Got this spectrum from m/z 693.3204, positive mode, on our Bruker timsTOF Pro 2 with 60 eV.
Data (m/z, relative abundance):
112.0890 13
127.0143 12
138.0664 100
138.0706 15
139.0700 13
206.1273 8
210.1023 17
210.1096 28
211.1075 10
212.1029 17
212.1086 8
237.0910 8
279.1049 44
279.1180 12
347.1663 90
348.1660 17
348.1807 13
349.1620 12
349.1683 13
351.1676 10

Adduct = [2M+H]+
Neutral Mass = 346.1560
Formula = C18H23ClN4O
Smiles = Cc1nn(C)c(N)c1C(=O)N(Cc1ccccc1Cl)C1CCCC1
